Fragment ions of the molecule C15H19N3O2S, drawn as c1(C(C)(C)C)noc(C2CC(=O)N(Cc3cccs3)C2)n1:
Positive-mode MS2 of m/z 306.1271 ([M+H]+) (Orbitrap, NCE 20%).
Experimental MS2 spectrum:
1) (57.070 0.210) (C4H9+)
2) (97.010 1.000) (C5H5S+)
3) (222.124 0.374) (C11H16N3O2+)
